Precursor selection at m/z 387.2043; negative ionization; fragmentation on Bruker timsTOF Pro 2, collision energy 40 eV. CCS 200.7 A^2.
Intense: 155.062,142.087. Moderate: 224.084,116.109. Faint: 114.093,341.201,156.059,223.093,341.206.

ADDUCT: [M+HCOO]-
NEUTRAL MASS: 342.2056
CANDIDATE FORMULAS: C10H28FN8O2P (+1.2 ppm), C19H26N4O2 (+1.5 ppm), C9H24F2N10O2 (+2.7 ppm), C12H23FN10O (+6.0 ppm), C16H32F2O3S (+6.1 ppm); 34 CHNOPSFCl formulas within 10 ppm
FORMULA: C19H26N4O2
FRAGMENTS: 224.084 C13H10N3O-, 155.062 C10H7N2-, 142.087 C7H12NO2-, 116.109 C6H14NO-, 114.093 C6H12NO-
NAME: 3-(1-hydroxy-2-methylpentan-2-yl)-1-{1-[4-(pyrimidin-5-yl)phenyl]ethyl}urea
SMILES: CCCC(C)(CO)NC(=O)NC(C)c1ccc(-c2cncnc2)cc1
